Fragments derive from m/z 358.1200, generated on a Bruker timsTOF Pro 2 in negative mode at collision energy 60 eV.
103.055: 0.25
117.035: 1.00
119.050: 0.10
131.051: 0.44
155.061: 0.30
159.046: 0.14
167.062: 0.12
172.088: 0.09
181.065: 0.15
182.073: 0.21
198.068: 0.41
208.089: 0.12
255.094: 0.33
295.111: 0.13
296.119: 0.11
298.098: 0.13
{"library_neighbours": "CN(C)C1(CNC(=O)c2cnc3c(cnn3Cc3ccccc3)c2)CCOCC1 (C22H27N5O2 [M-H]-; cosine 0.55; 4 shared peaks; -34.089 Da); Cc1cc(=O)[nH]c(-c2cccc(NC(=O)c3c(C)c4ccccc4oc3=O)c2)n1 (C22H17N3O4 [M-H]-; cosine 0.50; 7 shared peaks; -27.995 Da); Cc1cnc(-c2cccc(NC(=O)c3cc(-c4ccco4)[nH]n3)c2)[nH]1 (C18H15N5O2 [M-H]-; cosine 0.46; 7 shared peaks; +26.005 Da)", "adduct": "[M-H]-", "formula": "C21H17N3O3", "fragments": "198.068 C11H8N3O-, 155.061 C10H7N2-, 131.051 C9H7O-, 117.035 C8H5O-, 103.055 C8H7-", "groups": "amide; benzene ring; imidazole", "smiles": "c1cc(C)c(NC(=O)c2c(C)c3ccccc3oc2=O)cc1-c1ncc[nH]1"}
